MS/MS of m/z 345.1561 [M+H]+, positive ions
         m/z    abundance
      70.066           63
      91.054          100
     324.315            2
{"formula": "C17H20N4O4", "smiles": "O=C(NCCc1nc(=O)o[nH]1)C1CCCN1C(=O)Cc1ccccc1", "instrument": "Bruker timsTOF Pro 2", "collision_energy": "60 eV", "ccs": "176.6"}
